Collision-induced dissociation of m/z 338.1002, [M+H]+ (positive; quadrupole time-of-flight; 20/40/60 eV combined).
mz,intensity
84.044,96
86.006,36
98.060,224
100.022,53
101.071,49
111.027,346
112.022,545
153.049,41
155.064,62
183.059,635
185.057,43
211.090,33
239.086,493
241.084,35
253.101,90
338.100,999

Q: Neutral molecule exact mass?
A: 337.0919
Q: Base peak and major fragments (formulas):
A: 239.086 C11H15N2O2S+, 183.059 C8H11N2OS+, 112.022 C5H6NS+, 111.027 C6H7S+, 98.060 C5H8NO+
Q: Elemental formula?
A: C15H19N3O2S2
Q: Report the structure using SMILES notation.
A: O=C(CN1CCOC(c2nccs2)C1)NCCc1cccs1
Q: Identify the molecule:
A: 2-[2-(1,3-thiazol-2-yl)morpholin-4-yl]-N-[2-(thiophen-2-yl)ethyl]acetamide
